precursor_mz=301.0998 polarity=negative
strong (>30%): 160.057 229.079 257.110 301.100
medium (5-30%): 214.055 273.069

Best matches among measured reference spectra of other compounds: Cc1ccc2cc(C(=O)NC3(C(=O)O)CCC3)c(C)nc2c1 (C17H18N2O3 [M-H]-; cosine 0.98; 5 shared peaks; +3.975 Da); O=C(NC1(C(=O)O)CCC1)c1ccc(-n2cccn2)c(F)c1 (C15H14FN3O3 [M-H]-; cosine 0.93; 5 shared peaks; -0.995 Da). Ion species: [M-H]-. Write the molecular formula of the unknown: C16H15FN2O3. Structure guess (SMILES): c12ccc(F)cc1nc(C)c(C(=O)NC1(C(=O)O)CCC1)c2. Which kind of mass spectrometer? Bruker timsTOF Pro 2. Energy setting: 20 eV. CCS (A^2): 175.0.
